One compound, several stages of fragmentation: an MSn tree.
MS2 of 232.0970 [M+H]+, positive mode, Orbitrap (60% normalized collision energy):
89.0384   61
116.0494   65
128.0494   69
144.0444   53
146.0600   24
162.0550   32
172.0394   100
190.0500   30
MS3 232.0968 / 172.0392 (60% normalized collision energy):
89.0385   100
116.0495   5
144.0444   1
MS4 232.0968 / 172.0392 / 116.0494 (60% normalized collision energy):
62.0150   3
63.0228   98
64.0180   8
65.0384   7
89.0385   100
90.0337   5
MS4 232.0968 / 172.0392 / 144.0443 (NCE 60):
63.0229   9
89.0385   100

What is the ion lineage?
C13H14NO3+, minus C3H8O gives C10H6NO2+, minus C2O2 gives C8H6N+
C13H14NO3+, minus C3H8O gives C10H6NO2+, minus CO gives C9H6NO+
Formula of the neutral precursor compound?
C13H13NO3
Resolved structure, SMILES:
CC(C)n1cc(C(=O)O)c2ccccc2c1=O
